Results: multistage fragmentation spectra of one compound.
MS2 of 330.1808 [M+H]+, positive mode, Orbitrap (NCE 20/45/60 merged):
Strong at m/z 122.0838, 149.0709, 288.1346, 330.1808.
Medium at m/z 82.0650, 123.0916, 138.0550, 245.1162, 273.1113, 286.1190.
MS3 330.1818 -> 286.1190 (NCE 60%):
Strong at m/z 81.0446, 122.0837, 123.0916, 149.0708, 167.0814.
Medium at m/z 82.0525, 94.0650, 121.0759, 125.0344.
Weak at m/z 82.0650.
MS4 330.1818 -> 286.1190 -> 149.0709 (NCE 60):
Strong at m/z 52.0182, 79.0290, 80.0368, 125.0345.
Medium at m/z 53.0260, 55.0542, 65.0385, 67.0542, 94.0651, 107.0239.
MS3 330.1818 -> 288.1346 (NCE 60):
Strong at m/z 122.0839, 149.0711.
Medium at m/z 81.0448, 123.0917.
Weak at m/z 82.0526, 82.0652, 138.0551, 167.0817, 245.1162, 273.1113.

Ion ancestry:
C18H24N3O3+ -(C3H8)-> C15H16N3O3+ -(C7H7NO2)-> C8H9N2O+
C18H24N3O3+ -(C3H6)-> C15H18N3O3+
Proposed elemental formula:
C18H23N3O3
Elucidated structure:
COc1ccc(NC(=O)c2cnc3n2CCCC3)cc1OC(C)C
